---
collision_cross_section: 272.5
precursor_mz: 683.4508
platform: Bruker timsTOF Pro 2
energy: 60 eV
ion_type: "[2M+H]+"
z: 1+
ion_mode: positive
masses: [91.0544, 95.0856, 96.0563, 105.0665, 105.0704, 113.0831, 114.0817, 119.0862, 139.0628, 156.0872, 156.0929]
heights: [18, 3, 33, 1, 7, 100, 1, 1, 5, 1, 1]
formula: C19H27N5O
diagnostic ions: 91.0544 = benzyl/tropylium
smiles: Cn1cnc(CNC(=O)NC(CC2CCCCC2)c2ccccc2)n1
